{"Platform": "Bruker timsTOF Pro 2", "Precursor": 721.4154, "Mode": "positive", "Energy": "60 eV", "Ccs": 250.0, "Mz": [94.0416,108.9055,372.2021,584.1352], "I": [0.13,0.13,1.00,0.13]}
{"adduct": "[2M+Na]+", "formula": "C17H27N5O3", "precursor_ion": "C34H54N10NaO6+", "fragments": "94.0416 C4H4N3+", "groups": "lactam; methoxy; urea; pyrazole", "smiles": "COCC1(CNC(=O)NC2CCCN(c3ccn(C)n3)C2=O)CCC1"}
